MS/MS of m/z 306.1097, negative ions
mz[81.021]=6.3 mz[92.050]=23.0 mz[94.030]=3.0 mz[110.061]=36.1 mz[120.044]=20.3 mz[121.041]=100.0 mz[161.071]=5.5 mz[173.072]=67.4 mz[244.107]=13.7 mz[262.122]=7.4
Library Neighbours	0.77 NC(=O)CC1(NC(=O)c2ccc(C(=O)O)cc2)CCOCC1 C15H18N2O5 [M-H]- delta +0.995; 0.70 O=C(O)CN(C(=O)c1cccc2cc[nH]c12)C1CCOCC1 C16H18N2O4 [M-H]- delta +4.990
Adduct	[M-H]-
Neutral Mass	307.1168
Formula	C14H17N3O5
Smiles	NC(=O)CC1(NC(=O)c2cccc(C(=O)O)n2)CCOCC1
Instrument	Bruker timsTOF Pro 2
Collision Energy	40 eV
Ccs	170.2
